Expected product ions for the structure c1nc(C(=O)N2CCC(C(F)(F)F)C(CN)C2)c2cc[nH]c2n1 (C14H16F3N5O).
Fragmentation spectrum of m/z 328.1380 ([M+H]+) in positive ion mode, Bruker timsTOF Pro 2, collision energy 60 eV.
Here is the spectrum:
- dominant [>30%]: 118.040 [C6H4N3+]
- intermediate [5-30%]: 166.084 [C7H11F3N+] 148.051 [C7H6N3O+] 120.056 [C6H6N3+] 97.045 91.030
- minor [<5%]: 164.069 [C7H9F3N+] 105.045 93.045 [C5H5N2+] 79.054 [C6H7+] 77.039 77.020 [C3H3F2+]
CCS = 172.2
